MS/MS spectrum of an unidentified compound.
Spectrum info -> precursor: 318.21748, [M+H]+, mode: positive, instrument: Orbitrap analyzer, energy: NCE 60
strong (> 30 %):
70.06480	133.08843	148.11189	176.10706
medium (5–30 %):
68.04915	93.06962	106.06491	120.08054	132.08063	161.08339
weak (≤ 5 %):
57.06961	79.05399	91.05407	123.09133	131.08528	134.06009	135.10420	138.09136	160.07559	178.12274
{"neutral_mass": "317.2103", "formula": "C18H27N3O2", "smiles": "CCc1nc(C(C)C)ccc1C(=O)N1CCCN(C(C)=O)CC1"}
